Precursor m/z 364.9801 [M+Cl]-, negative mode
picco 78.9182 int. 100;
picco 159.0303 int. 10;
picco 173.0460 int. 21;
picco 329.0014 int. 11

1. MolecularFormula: C14H11BrN4O
2. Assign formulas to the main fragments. 329.0014 C14H10BrN4O-, 173.0460 C8H5N4O-, 159.0303 C7H3N4O-, 78.9182 Br-
3. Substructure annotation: amide; benzene ring; pyrazole; pyrimidine; aryl bromide
4. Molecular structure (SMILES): Cc1cc2ncc(NC(=O)c3cccc(Br)c3)cn2n1
5. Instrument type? Orbitrap ID-X
6. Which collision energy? 60% (normalized)
